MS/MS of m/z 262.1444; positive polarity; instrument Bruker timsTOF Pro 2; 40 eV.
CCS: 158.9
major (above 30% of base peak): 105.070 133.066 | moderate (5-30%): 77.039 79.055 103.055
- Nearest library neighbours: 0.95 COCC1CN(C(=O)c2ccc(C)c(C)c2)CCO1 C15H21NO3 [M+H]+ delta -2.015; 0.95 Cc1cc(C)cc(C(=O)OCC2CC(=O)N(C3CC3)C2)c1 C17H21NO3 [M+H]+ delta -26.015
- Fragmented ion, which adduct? [M+H]+
- Candidate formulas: C15H19NO3 (+2.4 ppm), C9H20N5O2P (+6.4 ppm), C13H16FN5 (-7.1 ppm), C8H16FN7O2 (+8.3 ppm); 9 CHNOPSFCl formulas within 10 ppm
- Assigned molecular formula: C15H19NO3
- Determine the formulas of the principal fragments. 133.066 C9H9O+; 105.070 C8H9+; 103.055 C8H7+; 77.039 C6H5+
- The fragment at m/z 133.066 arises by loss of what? C6H11NO2
- Identify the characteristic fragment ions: 77.039 = phenyl
- DBE: 7
- SMILES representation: Cc1cccc(C(=O)N(CC(=O)O)CC2CC2)c1C
